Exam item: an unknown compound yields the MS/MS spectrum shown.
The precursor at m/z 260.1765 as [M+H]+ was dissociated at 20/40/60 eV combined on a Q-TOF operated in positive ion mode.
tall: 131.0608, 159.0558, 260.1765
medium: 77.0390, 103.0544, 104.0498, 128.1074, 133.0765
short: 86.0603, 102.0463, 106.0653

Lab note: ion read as [M+H]+, so M = 260.1765 - 1.0073 = 259.1692 Da.
Formula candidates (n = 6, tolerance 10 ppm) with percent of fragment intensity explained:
C12H22FN3O2 -1.5 ppm, 6%
C15H21N3O +2.9 ppm, 100%
C8H18FN9 +8.9 ppm, 12%
Chosen: C15H21N3O. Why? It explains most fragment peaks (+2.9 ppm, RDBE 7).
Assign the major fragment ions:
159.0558 C9H7N2O+, loss of C6H15N
133.0765 C8H9N2+, loss of C7H13NO
131.0608 C8H7N2+, loss of C7H15NO
128.1074 C7H14NO+, loss of C8H8N2
86.0603 C4H8NO+, loss of C11H14N2
77.0390 C6H5+, loss of C9H17N3O; phenyl
Compound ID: 4-methyl-N,N-dipropyl-1H-indazole-5-carboxamide; molecular formula C15H21N3O; SMILES N(CCC)(CCC)C(=O)c1ccc2[nH]ncc2c1C
